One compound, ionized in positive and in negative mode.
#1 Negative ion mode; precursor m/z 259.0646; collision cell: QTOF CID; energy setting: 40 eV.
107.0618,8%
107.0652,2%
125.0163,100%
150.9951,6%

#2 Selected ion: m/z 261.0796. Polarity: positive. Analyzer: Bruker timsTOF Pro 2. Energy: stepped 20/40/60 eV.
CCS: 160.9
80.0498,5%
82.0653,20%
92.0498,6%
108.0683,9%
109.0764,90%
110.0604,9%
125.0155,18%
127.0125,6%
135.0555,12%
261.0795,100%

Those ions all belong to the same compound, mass 260.0719 from 259.0646 as [M-H]-; 260.0723 from 261.0796 as [M+H]+.
Question: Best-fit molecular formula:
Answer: C14H13ClN2O
Question: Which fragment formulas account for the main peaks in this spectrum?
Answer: from the [M-H]- precursor, 150.9951 C8H4ClO-; 125.0163 C7H6Cl-; 107.0618 C6H7N2-
Question: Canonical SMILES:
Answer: Cc1ncccc1NC(=O)Cc1ccc(Cl)cc1
